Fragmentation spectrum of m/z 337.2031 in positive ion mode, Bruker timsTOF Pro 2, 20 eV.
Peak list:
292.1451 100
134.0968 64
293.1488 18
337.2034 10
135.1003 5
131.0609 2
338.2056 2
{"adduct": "[M+H]+", "formula": "C20H24N4O", "smiles": "CC(NC(=O)Cc1ccc2cn[nH]c2c1)C(c1ccccc1)N(C)C"}
